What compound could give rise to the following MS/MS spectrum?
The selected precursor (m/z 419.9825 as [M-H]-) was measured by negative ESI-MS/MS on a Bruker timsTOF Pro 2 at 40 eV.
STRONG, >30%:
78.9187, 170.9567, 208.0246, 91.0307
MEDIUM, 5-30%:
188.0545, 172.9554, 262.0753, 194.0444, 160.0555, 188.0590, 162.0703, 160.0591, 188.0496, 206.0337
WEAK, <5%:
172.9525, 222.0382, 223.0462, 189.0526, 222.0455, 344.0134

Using [M-H]-, the arithmetic 419.9825 + 1.0073 gives 420.9898 Da for M.
Allowing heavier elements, C17H13BrFN3O2S fits at +0.4 ppm (RDBE 12).
The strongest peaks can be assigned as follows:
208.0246 C10H7FNOS-, loss of C7H5BrN2O
194.0444 C10H9FNS-, loss of C7H3BrN2O2
188.0545 C11H10NS-, loss of C6H2BrFN2O2
170.9567 C5H4BrN2-, loss of C12H8FNO2S
91.0307 C5H3N2-, loss of C12H9BrFNO2S
78.9187 Br-, loss of C17H12FN3O2S; bromide
The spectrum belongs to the C17H13BrFN3O2S compound Cc1sc(=O)n(CC(=O)Nc2ccncc2Br)c1-c1ccc(F)cc1.
